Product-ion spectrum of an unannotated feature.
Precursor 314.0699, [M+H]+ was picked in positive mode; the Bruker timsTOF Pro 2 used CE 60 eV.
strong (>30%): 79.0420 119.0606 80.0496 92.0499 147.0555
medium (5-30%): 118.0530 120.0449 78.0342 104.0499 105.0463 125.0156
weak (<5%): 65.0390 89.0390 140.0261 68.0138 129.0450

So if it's [M+H]+, the molecule itself is 314.0699 - 1.0073 = 313.0626 Da.
Taking C16H12ClN3O2 from the 63 candidates at 10 ppm (+2.6 ppm error, RDBE 12).
Product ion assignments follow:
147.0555 C8H7N2O+, loss of C8H6ClNO
120.0449 C7H6NO+, loss of C9H7ClN2O
119.0606 C7H7N2+, loss of C9H6ClNO2
118.0530 C7H6N2+, loss of C9H7ClNO2
92.0499 C6H6N+, loss of C10H7ClN2O2
80.0496 C5H6N+, loss of C11H7ClN2O2
79.0420 C5H5N+, loss of C11H8ClN2O2
Interpreted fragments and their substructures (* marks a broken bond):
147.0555 *c1cc(-c2ccncc2)on1
80.0496 *c1ccncc1
79.0420 *c1ccncc1
Annotated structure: N-(5-chloro-2-methylphenyl)-5-(pyridin-4-yl)-1,2-oxazole-3-carboxamide (C16H12ClN3O2), Cc1ccc(Cl)cc1NC(=O)c1cc(-c2ccncc2)on1
